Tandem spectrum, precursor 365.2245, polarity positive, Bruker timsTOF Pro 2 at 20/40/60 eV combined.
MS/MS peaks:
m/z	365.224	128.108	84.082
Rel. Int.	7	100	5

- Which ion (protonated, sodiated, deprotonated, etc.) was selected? [M+H]+
- Monoisotopic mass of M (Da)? 364.2162
- Formula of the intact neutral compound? C20H29FN2O3
- Fingerprint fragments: 84.082 = tetrahydropyridinium (piperidine type)
- Top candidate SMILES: c1(F)c(OC)cccc1C1CCN(C(=O)C(C)(C)N2CCOCC2)CC1
